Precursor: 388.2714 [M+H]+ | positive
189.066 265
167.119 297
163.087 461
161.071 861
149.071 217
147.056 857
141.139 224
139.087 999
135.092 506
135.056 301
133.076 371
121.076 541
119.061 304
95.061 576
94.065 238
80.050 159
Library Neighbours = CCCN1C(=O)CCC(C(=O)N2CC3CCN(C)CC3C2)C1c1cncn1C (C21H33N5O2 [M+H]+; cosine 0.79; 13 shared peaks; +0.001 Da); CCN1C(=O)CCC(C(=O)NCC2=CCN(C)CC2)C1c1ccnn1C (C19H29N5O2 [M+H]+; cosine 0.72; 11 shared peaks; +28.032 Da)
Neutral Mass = 387.2634
Candidate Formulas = C18H34FN5O3 (-1.1 ppm), C21H33N5O2 (+1.8 ppm), C20H38ClN3O2 (-2.9 ppm), C21H41NOS2 (+3.0 ppm), C15H35F2N5O4 (-4.1 ppm); 20 CHNOPSFCl formulas within 10 ppm
Formula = C21H33N5O2
Fragments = 161.071 C9H9N2O+; 147.056 C8H7N2O+; 139.087 C7H11N2O+
Smiles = CCCN1C(=O)CCC(C(=O)N2C3CCC2CN(C)CC3)C1c1cncn1C
Instrument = Bruker timsTOF Pro 2
Collision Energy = 60 eV
Ccs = 191.3
